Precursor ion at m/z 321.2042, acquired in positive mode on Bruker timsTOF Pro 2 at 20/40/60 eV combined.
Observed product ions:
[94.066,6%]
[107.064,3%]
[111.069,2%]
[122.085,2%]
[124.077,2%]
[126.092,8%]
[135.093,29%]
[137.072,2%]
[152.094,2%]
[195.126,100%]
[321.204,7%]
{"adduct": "[M+H]+", "neutral_mass": "320.1961", "fragments": "195.126 C9H15N4O+, 94.066 C6H8N+", "formula": "C15H24N6O2", "rdbe": "7", "groups": "methoxy, tertiary amine, pyrrolidine", "smiles": "COC1CN(Cc2nc(CC(C)C)no2)CC1c1cn(C)nn1"}
